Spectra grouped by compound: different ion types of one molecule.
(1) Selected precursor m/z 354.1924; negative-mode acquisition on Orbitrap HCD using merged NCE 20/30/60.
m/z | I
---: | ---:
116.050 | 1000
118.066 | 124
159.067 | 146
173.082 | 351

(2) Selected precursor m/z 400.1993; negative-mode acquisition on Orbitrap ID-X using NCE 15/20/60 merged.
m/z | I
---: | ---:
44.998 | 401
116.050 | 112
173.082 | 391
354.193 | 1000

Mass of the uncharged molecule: 355.1997 from 354.1924 as [M-H]-; 355.2011 from 400.1993 as [M+HCOO]-.
- What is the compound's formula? C19H25N5O2
- Assign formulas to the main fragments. from the [M+HCOO]- precursor, 354.193 C19H24N5O2-
- Elucidated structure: Cc1ccc(-c2nnn(CC(=O)NC3CCCC34CCOCC4)n2)cc1
